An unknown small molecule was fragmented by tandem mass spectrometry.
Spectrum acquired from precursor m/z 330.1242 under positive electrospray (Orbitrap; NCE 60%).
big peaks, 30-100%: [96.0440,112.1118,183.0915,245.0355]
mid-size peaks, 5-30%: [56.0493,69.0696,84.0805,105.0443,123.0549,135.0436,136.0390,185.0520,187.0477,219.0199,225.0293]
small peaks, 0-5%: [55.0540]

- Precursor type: [M+H]+
- What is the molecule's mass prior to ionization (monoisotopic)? 329.1174
- What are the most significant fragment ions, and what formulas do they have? 245.0355 C10H8F3N2S+, 225.0293 C10H7F2N2S+, 219.0199 C8H6F3N2S+, 187.0477 C8H6F3N2+, 112.1118 C7H14N+, 84.0805 C5H10N+, 69.0696 C5H9+, 56.0493 C3H6N+
- The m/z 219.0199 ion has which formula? C8H6F3N2S+
- Which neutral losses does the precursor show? C5H11N (piperidine) to 245.0355
- Give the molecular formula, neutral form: C15H18F3N3S
- Compute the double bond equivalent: 7
- Molecular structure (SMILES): C1CCCCN1CCSc1nc(C(F)(F)F)cc(C)c1C#N
